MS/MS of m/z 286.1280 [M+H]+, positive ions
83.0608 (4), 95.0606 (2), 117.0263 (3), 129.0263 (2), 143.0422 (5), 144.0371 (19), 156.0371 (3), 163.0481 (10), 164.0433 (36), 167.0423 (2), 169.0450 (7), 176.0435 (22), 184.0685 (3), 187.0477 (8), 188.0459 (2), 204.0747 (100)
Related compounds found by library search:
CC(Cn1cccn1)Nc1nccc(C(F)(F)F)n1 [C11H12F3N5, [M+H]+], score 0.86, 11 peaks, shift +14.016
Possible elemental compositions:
C7H20FN7S2 (+0.6 ppm), C11H21F2NO3S (-1.0 ppm), C9H15F4N5O (-1.9 ppm), C12H14F3N5 (+2.1 ppm), C9H16ClN9 (-3.5 ppm); 21 CHNOPSFCl formulas within 10 ppm
Formula:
C12H14F3N5
Give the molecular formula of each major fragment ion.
204.0747 C8H9F3N3+, 187.0477 C8H6F3N2+, 176.0435 C6H5F3N3+, 164.0433 C5H5F3N3+, 144.0371 C5H4F2N3+
Which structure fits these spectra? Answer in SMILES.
Cc1cnn(CC(C)Nc2nccc(C(F)(F)F)n2)c1
Which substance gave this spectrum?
N-[1-(4-methyl-1H-pyrazol-1-yl)propan-2-yl]-4-(trifluoromethyl)pyrimidin-2-amine
MS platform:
Bruker timsTOF Pro 2
Which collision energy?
40 eV
CCS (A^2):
154.9
